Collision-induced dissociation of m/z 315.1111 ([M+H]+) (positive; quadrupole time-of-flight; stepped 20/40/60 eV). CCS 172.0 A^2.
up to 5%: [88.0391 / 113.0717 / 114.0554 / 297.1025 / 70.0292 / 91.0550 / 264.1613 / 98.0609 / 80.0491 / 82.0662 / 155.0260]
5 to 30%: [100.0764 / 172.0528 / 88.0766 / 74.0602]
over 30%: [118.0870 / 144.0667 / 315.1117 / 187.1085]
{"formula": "C14H19ClN2O4", "smiles": "C(COc1cccc(Cl)c1)NC(=O)N1CCOC(CO)C1"}
